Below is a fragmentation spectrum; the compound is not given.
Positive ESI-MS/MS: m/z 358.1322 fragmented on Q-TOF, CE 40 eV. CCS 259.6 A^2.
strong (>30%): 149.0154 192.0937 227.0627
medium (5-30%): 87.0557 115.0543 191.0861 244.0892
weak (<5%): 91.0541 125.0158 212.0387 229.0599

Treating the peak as [M+H]+ leaves a neutral of 358.1322 - 1.0073 = 357.1249 Da.
Elemental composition C19H20ClN3O2 (+1.5 ppm, RDBE 11), picked from 73 formulas within 10 ppm.
Taking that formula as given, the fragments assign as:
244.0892 C15H15ClN+, loss of C4H6N2O2
227.0627 C15H12Cl+, loss of C4H9N3O2
192.0937 C15H12+, loss of C4H9ClN3O2
191.0861 C15H11+, loss of C4H10ClN3O2
149.0154 C9H6Cl+, loss of C10H15N3O2
115.0543 C9H7+, loss of C10H14ClN3O2
87.0557 C3H7N2O+, loss of C16H14ClNO
Here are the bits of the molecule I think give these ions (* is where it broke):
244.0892 *N1Cc2cc(Cl)ccc2CC1c1ccccc1
227.0627 *Cc1cc(Cl)ccc1CC(*)c1ccccc1
87.0557 *CNC(=O)CN
The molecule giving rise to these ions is NCC(=O)NCC(=O)N1Cc2cc(Cl)ccc2CC1c1ccccc1 (C19H20ClN3O2).
